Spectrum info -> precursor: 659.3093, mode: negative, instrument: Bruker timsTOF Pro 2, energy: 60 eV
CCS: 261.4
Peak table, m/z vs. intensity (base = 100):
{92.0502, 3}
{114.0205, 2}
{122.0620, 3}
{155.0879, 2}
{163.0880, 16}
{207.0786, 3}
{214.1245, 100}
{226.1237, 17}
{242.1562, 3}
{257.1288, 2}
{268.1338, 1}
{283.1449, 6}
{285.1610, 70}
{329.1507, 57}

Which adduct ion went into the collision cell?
[2M-H]-
From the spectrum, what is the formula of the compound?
C18H22N2O4
Substructure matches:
carboxylic acid, amide, benzene ring
Deduced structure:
CC(NC(=O)c1ccc(NC(=O)CC2=CCCCC2)cc1)C(=O)O
